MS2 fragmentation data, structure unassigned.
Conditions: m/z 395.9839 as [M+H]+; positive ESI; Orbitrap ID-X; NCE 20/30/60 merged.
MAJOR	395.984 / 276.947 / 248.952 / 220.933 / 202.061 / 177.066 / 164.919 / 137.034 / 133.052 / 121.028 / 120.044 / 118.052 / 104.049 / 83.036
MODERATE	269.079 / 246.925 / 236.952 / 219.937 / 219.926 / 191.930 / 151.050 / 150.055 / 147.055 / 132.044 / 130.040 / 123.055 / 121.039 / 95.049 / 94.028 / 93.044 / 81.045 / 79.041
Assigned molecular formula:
C14H10IN3O3
Assigned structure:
N#Cc1ccccc1OCC(=O)NN=Cc1ccc(I)o1
